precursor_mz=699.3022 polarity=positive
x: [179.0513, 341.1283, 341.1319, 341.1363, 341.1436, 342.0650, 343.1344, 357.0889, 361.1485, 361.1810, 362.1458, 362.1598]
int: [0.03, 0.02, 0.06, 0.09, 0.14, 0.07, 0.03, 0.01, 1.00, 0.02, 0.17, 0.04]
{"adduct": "[2M+Na]+", "neutral_mass": "338.1554", "formula": "C16H20F2N4O2", "fragments": "343.1344 C16H18F2N4NaO+", "rdbe": "8", "instrument": "Bruker timsTOF Pro 2", "collision_energy": "60 eV", "ccs": "249.1"}
